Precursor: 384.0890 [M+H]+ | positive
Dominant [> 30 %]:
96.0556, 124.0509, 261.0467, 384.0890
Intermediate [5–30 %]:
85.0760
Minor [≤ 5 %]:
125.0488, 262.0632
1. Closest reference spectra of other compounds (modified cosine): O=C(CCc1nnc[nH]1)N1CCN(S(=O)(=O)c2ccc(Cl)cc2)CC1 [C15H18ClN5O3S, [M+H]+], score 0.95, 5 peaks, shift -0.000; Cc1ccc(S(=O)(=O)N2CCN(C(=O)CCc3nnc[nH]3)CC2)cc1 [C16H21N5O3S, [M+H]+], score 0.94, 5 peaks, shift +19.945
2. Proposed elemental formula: C15H18ClN5O3S
3. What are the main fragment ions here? 261.0467 C10H14ClN2O2S+; 124.0509 C5H6N3O+; 96.0556 C4H6N3+; 85.0760 C4H9N2+
4. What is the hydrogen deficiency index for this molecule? 9
5. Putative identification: 1-[4-(2-chlorobenzenesulfonyl)piperazin-1-yl]-3-(4H-1,2,4-triazol-3-yl)propan-1-one
6. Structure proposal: O=C(CCc1nnc[nH]1)N1CCN(S(=O)(=O)c2ccccc2Cl)CC1
7. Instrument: Bruker timsTOF Pro 2
8. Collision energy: 20/40/60 eV combined
9. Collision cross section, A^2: 178.3
